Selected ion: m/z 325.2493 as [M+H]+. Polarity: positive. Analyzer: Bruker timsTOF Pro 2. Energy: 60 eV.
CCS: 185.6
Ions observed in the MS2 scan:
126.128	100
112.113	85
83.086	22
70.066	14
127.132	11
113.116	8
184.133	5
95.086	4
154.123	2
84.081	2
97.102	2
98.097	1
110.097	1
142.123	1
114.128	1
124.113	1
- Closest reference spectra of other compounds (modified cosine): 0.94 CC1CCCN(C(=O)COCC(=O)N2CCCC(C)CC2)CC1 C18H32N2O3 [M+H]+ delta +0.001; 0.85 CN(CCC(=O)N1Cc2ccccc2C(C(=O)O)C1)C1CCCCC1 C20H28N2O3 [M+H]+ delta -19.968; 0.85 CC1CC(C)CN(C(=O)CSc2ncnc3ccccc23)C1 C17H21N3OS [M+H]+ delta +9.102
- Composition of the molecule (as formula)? C18H32N2O3
- What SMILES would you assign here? CC1CC(C)CN(C(=O)COCC(=O)N2CC(C)CC(C)C2)C1
